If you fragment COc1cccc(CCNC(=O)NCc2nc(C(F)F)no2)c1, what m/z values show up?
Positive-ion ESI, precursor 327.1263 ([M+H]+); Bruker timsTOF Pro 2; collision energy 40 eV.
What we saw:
mz | Int. | assignment
77.039 | 6.5 | C6H5+
79.055 | 13.6 | C6H7+
91.055 | 2.4 | C7H7+
103.054 | 13.8 | C8H7+
105.070 | 56.5 | C8H9+
107.084 | 2.5 | C8H11+
120.057 | 12.2 | 
121.021 | 57.4 | C3H3F2N2O+
135.081 | 100.0 | 
149.062 | 2.1 | 
150.048 | 11.5 | C4H6F2N3O+
150.092 | 2.5 | 
160.076 | 6.9 | C10H10NO+
178.087 | 11.1 | C10H12NO2+
Collision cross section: 164.1
